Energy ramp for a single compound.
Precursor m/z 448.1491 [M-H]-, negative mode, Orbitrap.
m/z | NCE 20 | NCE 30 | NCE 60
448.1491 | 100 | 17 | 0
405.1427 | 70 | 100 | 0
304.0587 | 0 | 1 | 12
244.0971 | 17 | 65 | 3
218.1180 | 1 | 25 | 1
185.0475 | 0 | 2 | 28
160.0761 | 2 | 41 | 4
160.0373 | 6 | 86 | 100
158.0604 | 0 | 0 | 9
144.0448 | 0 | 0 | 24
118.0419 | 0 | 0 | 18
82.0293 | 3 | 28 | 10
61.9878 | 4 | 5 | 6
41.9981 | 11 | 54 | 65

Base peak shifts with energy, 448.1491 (C22H21F3N3O4-) first, then 160.0373 (C7H5F3N-) at the top of the ramp.
FRAGMENTS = 405.1427 C21H20F3N2O3-, 244.0971 C14H14NO3-, 218.1180 C13H16NO2-, 185.0475 C11H7NO2-, 160.0761 C10H10NO-, 160.0373 C7H5F3N-, 144.0448 C9H6NO-, 82.0293 C4H4NO-
FORMULA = C22H22F3N3O4
SMILES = COCCOc1ccc(C2NC(=O)NC(C)=C2C(=O)Nc2ccccc2C(F)(F)F)cc1
